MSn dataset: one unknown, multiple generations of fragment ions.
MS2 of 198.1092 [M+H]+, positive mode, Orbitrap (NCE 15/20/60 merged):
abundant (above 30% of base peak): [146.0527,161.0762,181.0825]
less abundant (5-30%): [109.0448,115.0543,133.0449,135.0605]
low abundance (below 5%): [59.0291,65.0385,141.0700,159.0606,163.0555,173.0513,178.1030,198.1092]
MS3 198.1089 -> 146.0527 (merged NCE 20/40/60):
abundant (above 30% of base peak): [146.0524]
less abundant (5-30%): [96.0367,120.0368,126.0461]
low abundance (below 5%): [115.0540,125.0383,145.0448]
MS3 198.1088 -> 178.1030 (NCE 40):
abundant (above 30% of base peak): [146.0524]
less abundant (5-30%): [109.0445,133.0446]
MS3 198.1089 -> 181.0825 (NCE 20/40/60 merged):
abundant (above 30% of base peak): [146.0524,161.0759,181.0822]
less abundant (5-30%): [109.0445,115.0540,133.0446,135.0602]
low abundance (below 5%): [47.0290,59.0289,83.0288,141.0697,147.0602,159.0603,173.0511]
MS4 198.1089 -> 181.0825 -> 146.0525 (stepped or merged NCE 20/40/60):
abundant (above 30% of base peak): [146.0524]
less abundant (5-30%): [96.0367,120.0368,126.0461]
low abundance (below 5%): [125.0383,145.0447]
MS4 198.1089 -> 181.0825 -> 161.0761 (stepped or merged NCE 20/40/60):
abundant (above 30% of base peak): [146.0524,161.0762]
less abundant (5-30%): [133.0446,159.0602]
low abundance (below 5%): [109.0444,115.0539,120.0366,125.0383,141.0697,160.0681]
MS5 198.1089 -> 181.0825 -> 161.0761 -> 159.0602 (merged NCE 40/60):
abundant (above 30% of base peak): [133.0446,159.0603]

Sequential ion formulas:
C11H14F2N+ -(CH7FN)-> C10H7F+
C11H14F2N+ -(FH)-> C11H13FN+
C11H14F2N+ -(H3N)-> C11H11F2+ -(CH4F)-> C10H7F+
C11H14F2N+ -(H3N)-> C11H11F2+ -(FH)-> C11H10F+ -(H2)-> C11H8F+
{"formula": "C11H13F2N", "smiles": "NCC(=CF)CCc1ccc(F)cc1", "name": "Mofegiline"}
